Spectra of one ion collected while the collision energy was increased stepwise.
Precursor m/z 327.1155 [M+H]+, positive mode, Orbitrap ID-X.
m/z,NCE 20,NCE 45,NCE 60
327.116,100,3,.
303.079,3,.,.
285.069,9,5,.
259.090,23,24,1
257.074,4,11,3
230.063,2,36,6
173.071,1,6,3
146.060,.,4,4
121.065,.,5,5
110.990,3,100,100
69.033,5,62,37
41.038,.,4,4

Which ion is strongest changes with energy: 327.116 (C18H19N2O2S+) at the low end, 110.990 (C5H3OS+) at the high end.
Q: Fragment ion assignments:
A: 259.090 C14H15N2OS+, 257.074 C14H13N2OS+, 230.063 C13H12NOS+, 110.990 C5H3OS+, 69.033 C4H5O+
Q: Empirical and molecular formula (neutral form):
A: C18H18N2O2S
Q: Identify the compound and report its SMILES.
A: O=C(Nc1ccc2c(c1)CN(C(=O)C1CC1)CC2)c1cccs1
